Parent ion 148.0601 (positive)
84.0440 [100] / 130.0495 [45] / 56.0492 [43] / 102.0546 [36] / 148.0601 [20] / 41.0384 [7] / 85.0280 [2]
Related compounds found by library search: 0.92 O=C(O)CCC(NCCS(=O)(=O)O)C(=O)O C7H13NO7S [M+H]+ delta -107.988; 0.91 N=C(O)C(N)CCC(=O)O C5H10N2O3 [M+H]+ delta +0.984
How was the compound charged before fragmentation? [M+H]+
What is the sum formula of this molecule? C5H9NO4
Exercise: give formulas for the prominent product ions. 130.0495 C5H8NO3+; 102.0546 C4H8NO2+; 84.0440 C4H6NO+; 56.0492 C3H6N+; 41.0384 C3H5+
Name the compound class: Organic acids and derivatives > Carboxylic acids and derivatives > Amino acids, peptides, and analogues
Natural-product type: Amino acids and Peptides; Small peptides
Name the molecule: L-glutamic acid
Assigned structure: NC(CCC(=O)O)C(=O)O
Where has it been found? Caenorhabditis elegans, Pisum sativum, Escherichia coli and others
MS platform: Orbitrap ID-X
Collision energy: stepped or merged NCE 15/20/60
